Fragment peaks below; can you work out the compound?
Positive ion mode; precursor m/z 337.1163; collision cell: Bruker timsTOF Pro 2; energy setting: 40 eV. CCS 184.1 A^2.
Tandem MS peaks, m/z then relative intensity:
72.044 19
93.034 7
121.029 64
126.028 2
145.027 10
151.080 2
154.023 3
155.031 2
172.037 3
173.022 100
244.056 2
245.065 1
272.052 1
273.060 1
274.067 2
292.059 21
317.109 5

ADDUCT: [M+H]+
FORMULA: C17H15F3N2O2
SMILES: CN(C)C(=O)c1ccc(NC(=O)c2ccc(C(F)(F)F)cc2)cc1
NAME: N,N-dimethyl-4-[4-(trifluoromethyl)benzamido]benzamide
